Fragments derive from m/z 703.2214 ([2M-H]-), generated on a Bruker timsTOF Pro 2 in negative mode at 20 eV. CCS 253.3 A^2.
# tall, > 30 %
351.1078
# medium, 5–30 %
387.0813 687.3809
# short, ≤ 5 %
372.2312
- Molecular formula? C16H15F3N4O2
- Exercise: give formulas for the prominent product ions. 351.1078 C16H14F3N4O2-
